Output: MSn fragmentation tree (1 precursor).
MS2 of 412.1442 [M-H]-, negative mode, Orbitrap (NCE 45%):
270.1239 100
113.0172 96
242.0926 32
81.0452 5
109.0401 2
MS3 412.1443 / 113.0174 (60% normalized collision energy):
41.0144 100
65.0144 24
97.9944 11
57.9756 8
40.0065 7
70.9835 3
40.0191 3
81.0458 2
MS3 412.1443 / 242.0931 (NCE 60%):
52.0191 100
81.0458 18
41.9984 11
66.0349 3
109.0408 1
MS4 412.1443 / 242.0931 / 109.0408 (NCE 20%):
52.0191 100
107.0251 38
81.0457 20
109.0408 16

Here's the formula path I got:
C20H22N5O3S-, minus C16H17N3O3 gives C4H5N2S-
C20H22N5O3S-, minus C7H10N2OS gives C13H12N3O2-, minus C8H7NO gives C5H5N2O-
formula	C20H23N5O3S
smiles	Cc1csc(NC(=O)CN2CCC3(CC2)NC(=O)N(Cc2ccccc2)C3=O)n1
